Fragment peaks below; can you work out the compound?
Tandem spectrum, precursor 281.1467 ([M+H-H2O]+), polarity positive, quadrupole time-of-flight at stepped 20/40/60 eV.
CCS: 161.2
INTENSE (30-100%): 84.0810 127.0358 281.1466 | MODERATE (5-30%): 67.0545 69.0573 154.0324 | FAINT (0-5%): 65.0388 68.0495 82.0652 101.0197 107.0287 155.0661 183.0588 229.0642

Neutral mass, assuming [M+H-H2O]+: 281.1467 + 17.0033 = 298.1500 Da.
Mass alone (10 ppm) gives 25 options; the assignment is C15H20F2N2O2, error +2.4 ppm, RDBE 6.
Interpreting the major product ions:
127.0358 C7H5F2+, loss of C8H14N2O
84.0810 C5H10N+, loss of C10H9F2NO
69.0573 C4H7N+, loss of C11H12F2NO
67.0545 C5H7+, loss of C10H12F2N2O
65.0388 C5H5+, loss of C10H14F2N2O
With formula C15H20F2N2O2, the structure that explains the spectrum is CC(CNC(=O)NCC(O)C1CC1)c1ccc(F)c(F)c1.
